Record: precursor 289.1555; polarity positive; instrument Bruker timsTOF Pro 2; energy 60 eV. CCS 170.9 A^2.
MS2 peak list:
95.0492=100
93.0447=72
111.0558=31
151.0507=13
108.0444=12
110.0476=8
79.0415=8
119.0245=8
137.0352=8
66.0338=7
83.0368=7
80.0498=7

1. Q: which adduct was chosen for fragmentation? [M+H]+
2. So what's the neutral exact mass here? 288.1474
3. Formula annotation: C16H20N2O3
4. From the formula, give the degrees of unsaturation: 8
5. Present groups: amide, pyridine, furan
6. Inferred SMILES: CCCn1cc(NC(=O)CCc2ccc(C)o2)ccc1=O
